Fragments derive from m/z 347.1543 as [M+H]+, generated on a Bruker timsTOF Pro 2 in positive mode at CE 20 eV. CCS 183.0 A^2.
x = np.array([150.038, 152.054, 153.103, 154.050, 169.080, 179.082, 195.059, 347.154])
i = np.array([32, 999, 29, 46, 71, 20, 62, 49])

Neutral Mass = 346.1463
Candidate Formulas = C17H22N4O2S (+2.0 ppm), C22H19FN2O (-3.2 ppm), C10H19FN10OS (+6.4 ppm), C11H27ClN4O4S (+8.3 ppm); 69 CHNOPSFCl formulas within 10 ppm
Formula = C17H22N4O2S
Fragments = 195.059 C9H11N2OS+, 169.080 C8H13N2S+, 152.054 C8H10NS+, 150.038 C8H8NS+
Smiles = c1(C)csc(C(NC(=O)NCc2ccnc(OCC)c2)C2CC2)n1
